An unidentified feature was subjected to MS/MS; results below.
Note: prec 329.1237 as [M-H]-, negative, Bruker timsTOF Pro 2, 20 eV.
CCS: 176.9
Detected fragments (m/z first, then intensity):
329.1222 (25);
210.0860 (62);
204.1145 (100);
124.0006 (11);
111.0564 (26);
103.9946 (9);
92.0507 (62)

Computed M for [M-H]-: 329.1237 + 1.0073 = 330.1310
10 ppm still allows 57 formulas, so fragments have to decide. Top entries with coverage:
C15H21F2N2O2P +0.3 ppm, 100%
C14H17F3N4O2 +1.9 ppm, 100%
C12H22F3N2O3P -3.1 ppm, 100%
Coverage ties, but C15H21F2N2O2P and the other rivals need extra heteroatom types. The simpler C14H17F3N4O2 is right (+1.9 ppm; RDBE 7).
So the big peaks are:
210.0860 C7H11F3N3O-, loss of C7H5NO
204.1145 C11H14N3O-, loss of C3H2F3NO
124.0006 C3HF3NO-, loss of C11H15N3O
111.0564 C5H7N2O-, loss of C9H9F3N2O
103.9946 C3F2NO-, loss of C11H16FN3O
92.0507 C6H6N-, loss of C8H10F3N3O2
Identification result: 4-[2-(pyridin-2-yl)acetyl]-N-(2,2,2-trifluoroethyl)piperazine-1-carboxamide (C14H17F3N4O2) with SMILES C(=O)(NCC(F)(F)F)N1CCN(C(=O)Cc2ccccn2)CC1.
